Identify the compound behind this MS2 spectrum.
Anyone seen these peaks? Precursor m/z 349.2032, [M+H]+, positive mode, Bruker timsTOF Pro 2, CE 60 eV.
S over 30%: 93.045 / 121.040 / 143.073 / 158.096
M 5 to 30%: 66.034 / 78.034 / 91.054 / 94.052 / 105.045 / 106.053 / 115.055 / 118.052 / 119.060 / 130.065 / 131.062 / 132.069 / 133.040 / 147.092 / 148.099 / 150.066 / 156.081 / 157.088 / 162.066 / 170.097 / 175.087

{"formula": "C21H24N4O", "groups": "amide; aniline nitrogen; benzene ring; pyridine; indole", "smiles": "Cc1ccc2[nH]cc(CCNC(=O)c3ccc(NCC4CC4)nc3)c2c1"}
